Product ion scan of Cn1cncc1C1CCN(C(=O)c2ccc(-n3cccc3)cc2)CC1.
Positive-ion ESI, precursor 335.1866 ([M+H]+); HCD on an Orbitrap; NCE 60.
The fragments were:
83.0604   2 (C4H7N2+); 115.0542   15; 118.0651   3 (C8H8N+); 142.0652   58 (C10H8N+); 146.0601   3 (C9H8NO+); 160.0758   4 (C10H10NO+); 170.0601   100 (C11H8NO+)
